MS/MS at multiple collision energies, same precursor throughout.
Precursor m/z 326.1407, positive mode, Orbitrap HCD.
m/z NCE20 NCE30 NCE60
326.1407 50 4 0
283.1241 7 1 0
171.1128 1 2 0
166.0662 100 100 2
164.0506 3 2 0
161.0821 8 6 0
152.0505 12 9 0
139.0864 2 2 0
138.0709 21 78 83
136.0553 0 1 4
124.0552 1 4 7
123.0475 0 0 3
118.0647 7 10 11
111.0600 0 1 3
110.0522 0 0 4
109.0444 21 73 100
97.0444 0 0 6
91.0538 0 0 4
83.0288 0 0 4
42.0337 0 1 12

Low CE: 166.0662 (C9H9FNO+) most intense. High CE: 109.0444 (C7H6F+) most intense.
{"adduct": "[M+H]+", "fragments": "166.0662 C9H9FNO+; 152.0505 C8H7FNO+; 138.0709 C8H9FN+; 118.0647 C8H8N+; 109.0444 C7H6F+; 42.0337 C2H4N+", "formula": "C17H16FN5O", "smiles": "Cc1ccc(-c2nnn(CC(=O)N(C)c3ccc(F)cc3)n2)cc1"}
